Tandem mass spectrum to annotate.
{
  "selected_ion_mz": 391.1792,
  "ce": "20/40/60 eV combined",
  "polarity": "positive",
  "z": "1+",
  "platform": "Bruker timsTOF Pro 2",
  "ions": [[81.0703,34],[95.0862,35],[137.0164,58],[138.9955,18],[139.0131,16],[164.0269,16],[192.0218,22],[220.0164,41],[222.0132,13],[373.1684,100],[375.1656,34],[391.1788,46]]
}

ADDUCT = [M+H]+
NEUTRAL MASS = 390.1710
FRAGMENTS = 373.1684 C21H26ClN2O2+, 220.0164 C11H7ClNO2+, 192.0218 C10H7ClNO+, 164.0269 C9H7ClN+, 95.0862 C7H11+, 81.0703 C6H9+
FORMULA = C21H27ClN2O3
RDBE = 9
GROUPS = amide; alcohol; benzene ring; aryl chloride
SMILES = O=C(Cc1coc(-c2ccc(Cl)cc2)n1)NCC(CO)CC1CCCCC1
